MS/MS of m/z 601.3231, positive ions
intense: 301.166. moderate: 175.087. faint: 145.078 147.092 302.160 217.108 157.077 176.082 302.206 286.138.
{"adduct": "[2M+H]+", "neutral_mass": "300.1586", "formula": "C16H20N4O2", "fragments": "301.166 C16H21N4O2+, 175.087 C10H11N2O+", "smiles": "CC(C)(C)c1nc(CNc2ccc3c(c2)CCNC3=O)no1", "instrument": "Bruker timsTOF Pro 2", "collision_energy": "60 eV", "ccs": "272.2"}
